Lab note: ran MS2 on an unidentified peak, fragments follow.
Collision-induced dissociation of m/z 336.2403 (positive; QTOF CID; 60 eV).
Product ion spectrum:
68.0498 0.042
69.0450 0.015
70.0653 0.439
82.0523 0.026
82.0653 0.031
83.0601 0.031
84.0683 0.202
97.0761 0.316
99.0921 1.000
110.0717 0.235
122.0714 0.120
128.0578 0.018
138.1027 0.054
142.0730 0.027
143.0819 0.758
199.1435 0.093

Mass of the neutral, [M+H]+ basis: 336.2403 - 1.0073 = 335.2330 Da
11 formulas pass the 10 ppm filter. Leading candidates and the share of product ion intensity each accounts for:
C14H30FN5O3 -0.7 ppm, 88%
C15H34N3O3P -2.3 ppm, 88%
C17H29N5O2 +2.7 ppm, 100%
Selected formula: C17H29N5O2 (error +2.7 ppm, RDBE 6).
Major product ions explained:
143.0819 C6H11N2O2+, loss of C11H19N3
110.0717 C5H8N3+, loss of C12H22N2O2
99.0921 C5H11N2+, loss of C12H19N3O2
97.0761 C5H9N2+, loss of C12H21N3O2
70.0653 C4H8N+, loss of C13H22N4O2
Bond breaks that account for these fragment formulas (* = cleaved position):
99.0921 *CN1CCN(*)CC1
97.0761 *CN1CCN(*)CC1
Solution: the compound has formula C17H29N5O2 and SMILES CC(C)COC(=O)N1CCN(Cc2nnc(C3CCC3)n2C)CC1.
